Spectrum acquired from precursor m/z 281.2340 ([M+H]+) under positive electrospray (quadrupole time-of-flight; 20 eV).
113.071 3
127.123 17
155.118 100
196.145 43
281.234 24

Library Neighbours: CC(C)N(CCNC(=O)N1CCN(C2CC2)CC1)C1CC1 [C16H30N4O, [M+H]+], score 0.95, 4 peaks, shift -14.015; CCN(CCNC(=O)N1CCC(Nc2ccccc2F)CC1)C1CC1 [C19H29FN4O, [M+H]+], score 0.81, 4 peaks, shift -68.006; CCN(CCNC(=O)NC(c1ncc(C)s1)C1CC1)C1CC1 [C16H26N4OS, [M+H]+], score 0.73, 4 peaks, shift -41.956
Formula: C15H28N4O
Fragments: 196.145 C10H18N3O+, 155.118 C8H15N2O+, 127.123 C7H15N2+
Groups: tertiary amine; urea; piperazine
Name: 4-cyclopropyl-N-{2-[cyclopropyl(ethyl)amino]ethyl}piperazine-1-carboxamide
Smiles: CCN(CCNC(=O)N1CCN(C2CC2)CC1)C1CC1
